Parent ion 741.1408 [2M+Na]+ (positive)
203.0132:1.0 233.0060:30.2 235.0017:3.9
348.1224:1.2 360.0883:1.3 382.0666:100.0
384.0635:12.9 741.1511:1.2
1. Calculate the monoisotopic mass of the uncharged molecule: 359.0762
2. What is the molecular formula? C17H17N3O2S2
3. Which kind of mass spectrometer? Bruker timsTOF Pro 2
4. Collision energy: 20/40/60 eV combined
5. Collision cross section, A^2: 258.3
